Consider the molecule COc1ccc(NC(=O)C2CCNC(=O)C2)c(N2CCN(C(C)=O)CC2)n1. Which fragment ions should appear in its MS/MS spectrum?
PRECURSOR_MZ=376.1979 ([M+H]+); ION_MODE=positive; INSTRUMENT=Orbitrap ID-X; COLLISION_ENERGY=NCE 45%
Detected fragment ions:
> 126.0546:100
> 209.1397:78
> 128.0703:54
> 98.0597:44
> 166.0973:43
> 86.0597:42
> 273.1348:37
> 251.1502:34
> 112.0754:25
> 70.0648:23
> 163.0737:22
> 207.1239:18
> 291.1455:17
> 208.1081:16
> 164.0817:16
> 247.1190:14
